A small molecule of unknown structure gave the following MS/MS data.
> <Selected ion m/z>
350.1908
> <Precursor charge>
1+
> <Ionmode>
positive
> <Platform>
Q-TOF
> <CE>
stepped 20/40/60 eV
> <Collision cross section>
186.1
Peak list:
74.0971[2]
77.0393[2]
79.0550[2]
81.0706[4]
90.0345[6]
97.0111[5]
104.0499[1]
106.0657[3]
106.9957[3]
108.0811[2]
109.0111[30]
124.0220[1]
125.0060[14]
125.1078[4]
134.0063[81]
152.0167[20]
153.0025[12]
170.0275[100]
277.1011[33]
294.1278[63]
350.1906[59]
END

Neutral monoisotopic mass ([M+H]+): 350.1908 - 1.0073 = 349.1835 Da
Exam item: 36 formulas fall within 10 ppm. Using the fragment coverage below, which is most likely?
C16H21F2N7 +2.5 ppm, 57%
C18H27N3O2S +3.2 ppm, 97%
C13H28ClN7S +5.7 ppm, 68%
Top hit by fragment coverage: C18H27N3O2S [+3.2 ppm, RDBE 7]
Subformula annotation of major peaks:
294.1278 C14H20N3O2S+, loss of butene (C4H8)
277.1011 C14H17N2O2S+, loss of C4H11N
170.0275 C7H8NO2S+, loss of C11H20N2
152.0167 C7H6NOS+, loss of C11H22N2O
134.0063 C7H4NS+, loss of C11H24N2O2
125.0060 C6H5OS+, loss of C12H23N3O
109.0111 C6H5S+, loss of C12H23N3O2
Assigned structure N(Cc1ccccc1S(=O)(=O)NC(C)(C)C)C1CCCC(C#N)C1; molecular formula C18H27N3O2S.
